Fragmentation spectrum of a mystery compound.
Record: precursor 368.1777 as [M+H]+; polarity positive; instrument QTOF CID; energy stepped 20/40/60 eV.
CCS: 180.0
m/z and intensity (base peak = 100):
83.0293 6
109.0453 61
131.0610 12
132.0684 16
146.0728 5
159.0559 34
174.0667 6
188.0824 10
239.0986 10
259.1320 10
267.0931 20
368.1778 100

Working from [M+H]+: M = 368.1777 - 1.0073 = 367.1704 Da.
Q: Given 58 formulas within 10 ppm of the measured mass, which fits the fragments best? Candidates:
C21H22FN3O2 +2.2 ppm, 100%
C11H20F3N9O2 +3.3 ppm, 97%
C13H26FN5O4S +4.0 ppm, 97%
C16H23ClFN7 +4.6 ppm, 95%
C14H19F2N9O +6.4 ppm, 100%
In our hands C21H22FN3O2 and C14H19F2N9O covered the product ions equally; we went with C21H22FN3O2 (+2.2 ppm, RDBE 12).
Explained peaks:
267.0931 C16H12FN2O+, loss of C5H11NO
259.1320 C14H17N3O2+, loss of C7H6F
174.0667 C9H8N3O+, loss of C12H15FO
132.0684 C8H8N2+, loss of C13H15FNO2
109.0453 C7H6F+, loss of C14H17N3O2; fluorobenzyl
Confirmed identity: 2-({[(3-fluorophenyl)methyl][(oxolan-2-yl)methyl]amino}methyl)-4H-pyrido[1,2-a]pyrimidin-4-one, C21H22FN3O2, O=c1cc(CN(Cc2cccc(F)c2)CC2CCCO2)nc2ccccn12
